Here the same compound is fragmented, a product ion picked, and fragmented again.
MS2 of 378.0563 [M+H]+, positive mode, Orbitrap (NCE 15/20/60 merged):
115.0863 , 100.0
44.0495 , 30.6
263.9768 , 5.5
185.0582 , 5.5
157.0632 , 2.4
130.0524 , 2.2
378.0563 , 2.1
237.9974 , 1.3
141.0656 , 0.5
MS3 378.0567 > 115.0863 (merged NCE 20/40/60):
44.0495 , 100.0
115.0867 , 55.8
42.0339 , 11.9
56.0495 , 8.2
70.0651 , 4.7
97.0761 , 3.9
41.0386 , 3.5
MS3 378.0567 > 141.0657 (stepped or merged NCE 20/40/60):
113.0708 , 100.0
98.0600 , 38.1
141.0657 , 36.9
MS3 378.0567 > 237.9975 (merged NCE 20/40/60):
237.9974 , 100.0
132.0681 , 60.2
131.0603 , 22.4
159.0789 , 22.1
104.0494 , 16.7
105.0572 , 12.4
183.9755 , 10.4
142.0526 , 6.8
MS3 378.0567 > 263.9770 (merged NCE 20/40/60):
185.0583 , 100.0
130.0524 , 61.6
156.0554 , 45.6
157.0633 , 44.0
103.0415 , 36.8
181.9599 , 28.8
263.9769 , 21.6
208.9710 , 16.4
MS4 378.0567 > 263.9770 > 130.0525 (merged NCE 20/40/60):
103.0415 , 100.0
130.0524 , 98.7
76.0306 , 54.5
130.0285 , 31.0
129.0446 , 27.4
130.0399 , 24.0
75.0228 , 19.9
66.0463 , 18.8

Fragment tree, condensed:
C15H17BrN5O2+ -(C10H6BrN3O)-> C5H11N2O+
C15H17BrN5O2+ -(C9H8BrN3)-> C6H9N2O2+
C15H17BrN5O2+ -(C6H8N2O2)-> C9H9BrN3+
C15H17BrN5O2+ -(C5H10N2O)-> C10H7BrN3O+
1. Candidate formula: C15H16BrN5O2
2. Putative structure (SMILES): CN1CCC(NC(=O)Nc2cnn(-c3ccccc3Br)c2)C1=O
